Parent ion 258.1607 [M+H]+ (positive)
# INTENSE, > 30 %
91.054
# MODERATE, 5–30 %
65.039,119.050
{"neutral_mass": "257.1528", "candidate_formulas": "C12H20FN3O2 (-2.1 ppm), C15H19N3O (+2.4 ppm), C8H16FN9 (+8.4 ppm); 8 CHNOPSFCl formulas within 10 ppm", "formula": "C15H19N3O", "fragments": "119.050 C8H7O+; 91.054 C7H7+", "rdbe": "8", "smiles": "n1(CCNC(=O)c2ccc(C)cc2)nc(C)cc1C", "instrument": "Bruker timsTOF Pro 2", "collision_energy": "60 eV", "ccs": "161.7"}
